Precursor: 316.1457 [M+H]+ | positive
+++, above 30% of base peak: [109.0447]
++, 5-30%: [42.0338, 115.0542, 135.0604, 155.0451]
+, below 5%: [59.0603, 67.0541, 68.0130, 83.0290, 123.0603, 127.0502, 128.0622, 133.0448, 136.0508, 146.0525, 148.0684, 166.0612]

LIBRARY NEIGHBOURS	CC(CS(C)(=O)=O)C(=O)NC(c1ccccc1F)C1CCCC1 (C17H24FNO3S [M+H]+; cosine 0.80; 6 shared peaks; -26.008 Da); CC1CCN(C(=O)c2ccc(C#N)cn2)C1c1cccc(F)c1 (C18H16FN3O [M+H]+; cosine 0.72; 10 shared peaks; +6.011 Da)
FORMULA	C17H18FN3O2
SMILES	COc1cc(C(=O)N2CCCC2Cc2ccc(F)cc2)ncn1
INSTRUMENT	Orbitrap ID-X
COLLISION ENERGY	NCE 60%
